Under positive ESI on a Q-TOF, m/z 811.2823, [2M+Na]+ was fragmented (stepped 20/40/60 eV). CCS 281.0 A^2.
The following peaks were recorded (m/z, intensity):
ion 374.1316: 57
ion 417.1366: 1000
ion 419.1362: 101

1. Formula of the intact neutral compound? C21H22N4O2S
